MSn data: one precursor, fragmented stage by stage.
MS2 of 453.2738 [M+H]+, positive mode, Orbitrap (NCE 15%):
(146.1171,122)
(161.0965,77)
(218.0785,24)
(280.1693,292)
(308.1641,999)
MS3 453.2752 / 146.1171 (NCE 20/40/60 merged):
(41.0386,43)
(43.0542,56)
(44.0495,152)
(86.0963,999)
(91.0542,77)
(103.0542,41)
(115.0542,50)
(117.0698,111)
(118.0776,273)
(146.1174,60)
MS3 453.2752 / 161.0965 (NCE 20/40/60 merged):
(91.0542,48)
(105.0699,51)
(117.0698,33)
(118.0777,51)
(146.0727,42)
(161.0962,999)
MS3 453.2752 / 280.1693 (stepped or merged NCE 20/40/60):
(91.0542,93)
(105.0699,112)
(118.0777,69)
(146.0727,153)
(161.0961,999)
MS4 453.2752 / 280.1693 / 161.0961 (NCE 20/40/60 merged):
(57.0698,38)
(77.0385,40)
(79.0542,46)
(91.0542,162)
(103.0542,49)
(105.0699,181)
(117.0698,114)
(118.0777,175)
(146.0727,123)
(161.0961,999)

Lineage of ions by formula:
C27H37N2O4+, minus C20H21NO2 gives C7H16NO2+
C27H37N2O4+, minus C16H24N2O3 gives C11H13O+
C27H37N2O4+, minus C8H15NO3 gives C19H22NO+, minus C8H9N gives C11H13O+
Best-fit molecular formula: C27H36N2O4. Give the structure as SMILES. C(CC(C)C)(NC(=O)C(Cc1ccccc1)NC(=O)c1ccc(C(C)(C)C)cc1)C(=O)OC.
